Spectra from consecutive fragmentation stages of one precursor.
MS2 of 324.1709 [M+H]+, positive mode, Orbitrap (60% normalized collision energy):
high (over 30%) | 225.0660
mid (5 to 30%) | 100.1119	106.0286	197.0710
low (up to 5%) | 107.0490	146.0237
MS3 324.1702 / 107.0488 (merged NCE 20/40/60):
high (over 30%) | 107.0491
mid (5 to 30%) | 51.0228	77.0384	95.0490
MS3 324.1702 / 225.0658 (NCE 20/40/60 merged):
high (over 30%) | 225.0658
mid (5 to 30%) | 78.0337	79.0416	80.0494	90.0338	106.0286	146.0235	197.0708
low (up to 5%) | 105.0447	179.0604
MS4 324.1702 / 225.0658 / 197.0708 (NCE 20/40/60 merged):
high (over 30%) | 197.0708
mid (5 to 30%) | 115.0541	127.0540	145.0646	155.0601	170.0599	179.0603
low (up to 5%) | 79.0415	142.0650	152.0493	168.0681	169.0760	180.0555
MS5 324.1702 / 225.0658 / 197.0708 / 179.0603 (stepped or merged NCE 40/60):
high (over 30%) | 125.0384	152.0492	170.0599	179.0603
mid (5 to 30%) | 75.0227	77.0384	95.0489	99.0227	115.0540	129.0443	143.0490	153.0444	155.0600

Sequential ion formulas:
C19H22N3O2+, minus C12H15N3O gives C7H7O+
C19H22N3O2+, minus C6H13N gives C13H9N2O2+, minus CO gives C12H9N2O+, minus H2O gives C12H7N2+
- Which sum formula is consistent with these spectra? C19H21N3O2
- Putative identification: N-[2-(1-azepanylcarbonyl)phenyl]isonicotinamide
- Please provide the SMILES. O=C(Nc1ccccc1C(=O)N1CCCCCC1)c1ccncc1
